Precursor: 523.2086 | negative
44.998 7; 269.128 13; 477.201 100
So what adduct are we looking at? [M+HCOO]-
Molecular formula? C27H30N2O6
Calc. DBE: 14
Which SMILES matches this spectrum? COc1ccc(CCNC(=O)COc2coc(CN3c4ccccc4CC3C)cc2=O)cc1OC
MS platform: Orbitrap ID-X
CE: NCE 15%
